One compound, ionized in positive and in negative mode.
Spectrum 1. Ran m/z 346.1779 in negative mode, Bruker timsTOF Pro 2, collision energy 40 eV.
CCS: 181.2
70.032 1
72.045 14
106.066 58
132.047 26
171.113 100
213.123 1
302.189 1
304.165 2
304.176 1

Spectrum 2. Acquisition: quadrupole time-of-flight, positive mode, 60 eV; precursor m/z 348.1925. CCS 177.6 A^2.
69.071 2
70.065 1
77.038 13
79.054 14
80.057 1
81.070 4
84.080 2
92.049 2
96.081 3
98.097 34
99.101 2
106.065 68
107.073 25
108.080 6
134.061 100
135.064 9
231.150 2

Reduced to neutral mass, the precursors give 347.1852 from 346.1779 as [M-H]-, 347.1852 from 348.1925 as [M+H]+.
1. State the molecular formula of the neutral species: C18H25N3O4
2. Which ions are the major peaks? from the [M-H]- precursor, 171.113 C8H15N2O2-, 132.047 C8H6NO-, 106.066 C7H8N-, 72.045 C3H6NO-
3. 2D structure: CC(=O)N(CC(=O)O)C1CCCN(C(=O)Cc2ccc(C)nc2)CC1
